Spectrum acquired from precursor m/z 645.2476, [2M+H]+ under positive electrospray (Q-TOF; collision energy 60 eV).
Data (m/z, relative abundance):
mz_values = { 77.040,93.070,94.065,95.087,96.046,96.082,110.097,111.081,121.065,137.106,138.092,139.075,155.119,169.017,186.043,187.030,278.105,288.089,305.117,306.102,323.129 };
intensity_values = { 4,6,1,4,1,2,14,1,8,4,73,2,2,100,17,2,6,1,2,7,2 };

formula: C15H19ClN4O2
smiles: O=C1CCC(NC(=O)c2[nH]nc(C3CC3)c2Cl)C(C2CC2)N1
